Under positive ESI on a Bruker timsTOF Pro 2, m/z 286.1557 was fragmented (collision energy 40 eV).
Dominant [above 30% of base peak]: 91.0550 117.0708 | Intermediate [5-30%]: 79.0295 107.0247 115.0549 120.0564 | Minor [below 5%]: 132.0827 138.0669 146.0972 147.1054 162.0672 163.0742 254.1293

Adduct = [M+H]+
Precursor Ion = C16H20N3O2+
Diagnostic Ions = 91.0550 = benzyl/tropylium
Formula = C16H19N3O2
Rdbe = 9
Smiles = COCC(Cc1ccccc1)N(C)C(=O)c1cnccn1
